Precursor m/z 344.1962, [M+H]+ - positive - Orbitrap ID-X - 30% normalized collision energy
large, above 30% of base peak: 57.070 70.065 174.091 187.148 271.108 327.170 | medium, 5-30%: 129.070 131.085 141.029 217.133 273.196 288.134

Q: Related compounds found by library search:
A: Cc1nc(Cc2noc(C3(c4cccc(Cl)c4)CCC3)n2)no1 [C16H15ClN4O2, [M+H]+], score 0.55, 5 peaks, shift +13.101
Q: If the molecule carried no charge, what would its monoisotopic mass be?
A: 343.1896
Q: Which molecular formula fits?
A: C19H25N3O3
Q: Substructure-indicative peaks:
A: 70.065 = pyrrolinium (proline/pyrrolidine immonium), 57.070 = butyl cation
Q: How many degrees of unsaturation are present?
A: 9
Q: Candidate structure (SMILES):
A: CC(C)(C)c1ccc(C2CCCN2C(=O)CC2NC(=O)NC2=O)cc1
